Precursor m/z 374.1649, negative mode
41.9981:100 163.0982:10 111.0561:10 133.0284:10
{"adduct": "[M+HCOO]-", "formula": "C14H21F2N5O2", "fragments": "111.0561 C5H7N2O-, 41.9981 CNO-", "diagnostic_ions": "41.9981 = cyanate", "smiles": "CC(C)Cn1ncc(NC(=O)N2CCNC(=O)C2C)c1C(F)F", "instrument": "Orbitrap ID-X", "collision_energy": "NCE 60"}
